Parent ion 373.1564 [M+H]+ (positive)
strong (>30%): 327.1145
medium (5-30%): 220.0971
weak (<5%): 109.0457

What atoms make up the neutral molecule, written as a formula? C20H21FN2O4. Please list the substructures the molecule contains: ester, amide, aniline nitrogen, benzene ring, aryl fluoride. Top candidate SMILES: CCOC(=O)c1ccc2c(c1)N(CC(=O)NCc1ccc(F)cc1)CCO2. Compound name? ethyl 4-({[(4-fluorophenyl)methyl]carbamoyl}methyl)-3,4-dihydro-2H-1,4-benzoxazine-6-carboxylate. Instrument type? Bruker timsTOF Pro 2. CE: 20 eV. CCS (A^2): 258.2.
